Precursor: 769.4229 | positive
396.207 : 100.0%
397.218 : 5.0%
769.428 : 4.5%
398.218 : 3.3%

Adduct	[2M+Na]+
Formula	C21H28FN3O2
Instrument	Bruker timsTOF Pro 2
Collision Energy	20 eV
Ccs	263.7
